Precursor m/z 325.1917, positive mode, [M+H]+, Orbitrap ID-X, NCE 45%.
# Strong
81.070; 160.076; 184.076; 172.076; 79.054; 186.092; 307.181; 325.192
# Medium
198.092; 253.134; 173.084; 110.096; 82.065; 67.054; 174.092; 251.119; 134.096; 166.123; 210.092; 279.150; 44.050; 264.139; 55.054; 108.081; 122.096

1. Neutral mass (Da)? 324.1838
2. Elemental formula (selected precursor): C20H25N2O2+
3. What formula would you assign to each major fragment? 184.076 C12H10NO+; 172.076 C11H10NO+; 160.076 C10H10NO+; 81.070 C6H9+; 79.054 C6H7+
4. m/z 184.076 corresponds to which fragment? C12H10NO+
5. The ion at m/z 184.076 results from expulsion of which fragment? C8H15NO
6. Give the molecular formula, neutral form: C20H24N2O2
7. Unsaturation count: 10
8. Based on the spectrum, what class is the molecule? Alkaloids and derivatives > Cinchona alkaloids
9. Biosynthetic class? Alkaloids; Tryptophan alkaloids
10. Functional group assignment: alcohol; methoxy; tertiary amine; benzene ring; pyridine; piperidine
11. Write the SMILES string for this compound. C12CCN(CC1C=C)C(C(O)c1ccnc3ccc(OC)cc13)C2
